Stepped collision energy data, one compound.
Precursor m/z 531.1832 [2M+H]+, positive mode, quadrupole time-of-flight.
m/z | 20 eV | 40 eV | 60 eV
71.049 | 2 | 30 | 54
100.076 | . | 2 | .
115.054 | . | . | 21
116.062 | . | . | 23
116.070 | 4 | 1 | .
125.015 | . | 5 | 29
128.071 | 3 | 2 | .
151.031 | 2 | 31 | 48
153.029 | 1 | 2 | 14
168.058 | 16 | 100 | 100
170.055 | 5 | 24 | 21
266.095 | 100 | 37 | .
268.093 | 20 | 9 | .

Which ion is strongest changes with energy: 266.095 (C14H17ClNO2+) at the low end, 168.058 (C9H11ClN+) at the high end.
- Annotate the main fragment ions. 266.095 C14H17ClNO2+; 168.058 C9H11ClN+; 151.031 C9H8Cl+; 125.015 C7H6Cl+; 116.062 C9H8+; 115.054 C9H7+; 71.049 C4H7O+
- Neutral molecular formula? C14H16ClNO2
- What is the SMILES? O=C(NC1CC1c1cccc(Cl)c1)C1CCCO1
- What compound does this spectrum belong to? N-[(1R,2S)-2-(3-chlorophenyl)cyclopropyl]oxolane-2-carboxamide
